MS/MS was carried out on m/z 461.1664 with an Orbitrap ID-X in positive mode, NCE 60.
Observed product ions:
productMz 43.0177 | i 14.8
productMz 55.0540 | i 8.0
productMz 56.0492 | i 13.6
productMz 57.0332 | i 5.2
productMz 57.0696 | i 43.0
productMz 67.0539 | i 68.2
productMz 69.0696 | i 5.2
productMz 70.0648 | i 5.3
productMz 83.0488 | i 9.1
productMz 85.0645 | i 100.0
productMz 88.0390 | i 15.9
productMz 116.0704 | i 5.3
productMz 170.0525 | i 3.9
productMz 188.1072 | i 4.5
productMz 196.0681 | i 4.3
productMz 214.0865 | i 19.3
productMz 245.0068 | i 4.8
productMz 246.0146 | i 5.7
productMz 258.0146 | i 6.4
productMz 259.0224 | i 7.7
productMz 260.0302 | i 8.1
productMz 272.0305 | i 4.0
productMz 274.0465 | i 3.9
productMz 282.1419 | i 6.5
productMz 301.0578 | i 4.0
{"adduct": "[M+H]+", "neutral_mass": "460.1592", "fragments": "88.0390 C3H6NO2+, 85.0645 C5H9O+, 67.0539 C5H7+, 57.0696 C4H9+, 43.0177 C2H3O+", "formula": "C19H26F2N4O5S", "class": "Piperazines", "groups": "aniline nitrogen; carbamate; pyridine; piperazine; aryl fluoride", "smiles": "CCOC(=O)N1CCN(c2nc(F)c3c(c2F)S(=O)(=O)CCN3CC2CCCO2)CC1"}
